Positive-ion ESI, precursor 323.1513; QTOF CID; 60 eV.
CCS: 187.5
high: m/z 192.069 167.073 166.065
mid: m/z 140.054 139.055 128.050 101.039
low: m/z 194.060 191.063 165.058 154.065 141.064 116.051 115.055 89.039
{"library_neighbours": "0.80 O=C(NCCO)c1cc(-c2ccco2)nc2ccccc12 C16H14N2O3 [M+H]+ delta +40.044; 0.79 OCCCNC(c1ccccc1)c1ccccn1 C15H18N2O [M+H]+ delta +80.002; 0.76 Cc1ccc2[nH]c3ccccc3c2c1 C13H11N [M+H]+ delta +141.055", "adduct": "[M+H]+", "formula": "C18H18N4O2", "fragments": "166.065 C12H8N+; 165.058 C12H7N+; 139.055 C11H7+; 128.050 C9H6N+", "rdbe": "12", "name": "2-[2-(1-tert-butyl-1H-1,2,3-triazol-4-yl)ethenyl]quinoline-4-carboxylic acid", "smiles": "CC(C)(C)n1cc(C=Cc2cc(C(=O)O)c3ccccc3n2)nn1"}
